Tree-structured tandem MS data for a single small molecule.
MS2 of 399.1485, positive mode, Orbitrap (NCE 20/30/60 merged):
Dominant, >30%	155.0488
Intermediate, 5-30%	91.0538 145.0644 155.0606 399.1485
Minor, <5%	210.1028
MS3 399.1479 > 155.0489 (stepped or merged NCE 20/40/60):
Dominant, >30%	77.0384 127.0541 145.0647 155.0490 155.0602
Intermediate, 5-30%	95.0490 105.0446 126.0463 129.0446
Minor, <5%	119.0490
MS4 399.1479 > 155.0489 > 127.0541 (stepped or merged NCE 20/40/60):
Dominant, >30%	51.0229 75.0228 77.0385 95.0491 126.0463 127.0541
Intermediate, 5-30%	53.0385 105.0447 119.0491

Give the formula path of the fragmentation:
C20H23N4O3S+ -(C9H16N4O2S)-> C11H7O+ -(CO)-> C10H7+
- By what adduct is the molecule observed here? [M+H]+
- Identify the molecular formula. C20H22N4O3S
- Canonical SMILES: Cn1cnc(S(=O)(=O)N2CCCN(C(=O)c3cccc4ccccc34)CC2)c1
